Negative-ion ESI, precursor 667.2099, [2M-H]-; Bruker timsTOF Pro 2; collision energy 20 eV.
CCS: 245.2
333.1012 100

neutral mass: 334.1084
formula: C17H19ClN2O3
